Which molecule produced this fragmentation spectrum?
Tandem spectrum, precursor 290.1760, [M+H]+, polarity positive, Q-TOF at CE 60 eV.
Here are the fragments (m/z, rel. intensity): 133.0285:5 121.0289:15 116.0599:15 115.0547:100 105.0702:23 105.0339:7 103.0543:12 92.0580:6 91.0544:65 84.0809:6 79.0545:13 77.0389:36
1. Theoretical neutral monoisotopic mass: 289.1678
2. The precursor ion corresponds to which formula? C17H24NO3+
3. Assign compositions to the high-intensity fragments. 115.0547 C9H7+; 91.0544 C7H7+; 77.0389 C6H5+
4. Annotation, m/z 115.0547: C9H7+
5. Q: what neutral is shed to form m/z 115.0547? C8H17NO3
6. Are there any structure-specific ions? 105.0339 = benzoyl; 77.0389 = phenyl
7. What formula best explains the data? C17H23NO3
8. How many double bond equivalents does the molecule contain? 7
9. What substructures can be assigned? amide; benzene ring; morpholine
10. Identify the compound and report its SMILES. CC1N(C(=O)c2ccccc2OC2CC2)CCOC1(C)C
